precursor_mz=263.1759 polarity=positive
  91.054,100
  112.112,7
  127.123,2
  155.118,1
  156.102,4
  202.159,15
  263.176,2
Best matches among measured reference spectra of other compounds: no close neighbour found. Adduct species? [M+H]+. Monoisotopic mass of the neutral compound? 262.1681. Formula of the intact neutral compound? C15H22N2O2. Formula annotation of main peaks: 202.159 C14H20N+; 156.102 C8H14NO2+; 112.112 C7H14N+; 91.054 C7H7+. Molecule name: Benzyl (S)-5-amino-3,3-dimethylpiperidine-1-carboxylate. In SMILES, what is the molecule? CC1(C)CC(N)CN(C(=O)OCc2ccccc2)C1. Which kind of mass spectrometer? Orbitrap ID-X. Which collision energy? 30% (normalized).
